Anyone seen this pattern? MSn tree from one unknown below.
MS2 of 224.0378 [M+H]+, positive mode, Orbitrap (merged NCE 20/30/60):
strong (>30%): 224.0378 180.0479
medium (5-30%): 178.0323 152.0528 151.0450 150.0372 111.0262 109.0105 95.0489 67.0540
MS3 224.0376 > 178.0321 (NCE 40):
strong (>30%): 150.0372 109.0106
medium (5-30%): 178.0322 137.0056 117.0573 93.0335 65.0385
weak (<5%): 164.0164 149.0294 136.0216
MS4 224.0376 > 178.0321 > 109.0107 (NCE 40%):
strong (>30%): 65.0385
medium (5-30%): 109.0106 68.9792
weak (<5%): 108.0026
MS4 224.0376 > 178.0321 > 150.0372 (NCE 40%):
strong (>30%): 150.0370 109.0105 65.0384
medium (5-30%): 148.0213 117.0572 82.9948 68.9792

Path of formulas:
C10H10NO3S+ -(CH2O2)-> C9H8NOS+ -(CO)-> C8H8NS+
FORMULA: C10H9NO3S
SMILES: C(=O)(O)c1cc(-c2csc(C)n2)c(C)o1
